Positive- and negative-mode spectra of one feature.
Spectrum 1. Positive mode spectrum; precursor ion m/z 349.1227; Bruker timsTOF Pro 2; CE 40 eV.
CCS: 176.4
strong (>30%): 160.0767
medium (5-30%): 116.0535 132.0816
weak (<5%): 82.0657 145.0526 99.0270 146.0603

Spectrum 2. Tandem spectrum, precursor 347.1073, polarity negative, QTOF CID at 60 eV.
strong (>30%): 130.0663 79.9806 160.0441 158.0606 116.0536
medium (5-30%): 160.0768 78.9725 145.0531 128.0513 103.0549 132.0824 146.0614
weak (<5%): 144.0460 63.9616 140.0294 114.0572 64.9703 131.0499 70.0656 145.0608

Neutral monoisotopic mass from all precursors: 348.1154 from 349.1227 as [M+H]+; 348.1146 from 347.1073 as [M-H]-.
Formula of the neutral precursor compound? C17H20N2O4S
Formula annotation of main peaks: from the [M+H]+ precursor, 160.0767 C10H10NO+, 132.0816 C9H10N+, 116.0535 C5H10NS+, 82.0657 C5H8N+
Structure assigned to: 4-(1-methyl-2-oxo-1,2,3,4-tetrahydroquinoline-4-amido)thiane-4-carboxylic acid
Compound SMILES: O=C(O)C1(NC(=O)C2CC(=O)N(C)c3ccccc32)CCSCC1
